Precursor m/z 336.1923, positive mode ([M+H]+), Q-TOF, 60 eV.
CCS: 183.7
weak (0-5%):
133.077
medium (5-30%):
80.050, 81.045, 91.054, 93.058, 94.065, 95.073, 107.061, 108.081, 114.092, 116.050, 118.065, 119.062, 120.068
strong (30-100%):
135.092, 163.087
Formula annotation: C17H25N3O4. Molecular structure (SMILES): COC(=O)C(O)C1CCN(C(=O)c2n[nH]c3c2CCCCC3)CC1. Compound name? methyl 2-(1-{1H,4H,5H,6H,7H,8H-cyclohepta[c]pyrazole-3-carbonyl}piperidin-4-yl)-2-hydroxyacetate.
